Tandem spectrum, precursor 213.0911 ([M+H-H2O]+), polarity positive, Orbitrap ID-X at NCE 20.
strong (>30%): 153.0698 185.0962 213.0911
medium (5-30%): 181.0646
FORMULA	C14H14O3
NEUTRAL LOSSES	CO (carbon monoxide) to 185.0962, CH4O (methanol) to 181.0646
NP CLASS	Shikimates and Phenylpropanoids > Styrylpyrones > Kavalactones and derivatives
SMILES	COC1=CC(=O)OC(C=Cc2ccccc2)C1
NAME	Kawain
REPORTED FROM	Piper methysticum, Piper majusculum, Piper peltatum and others
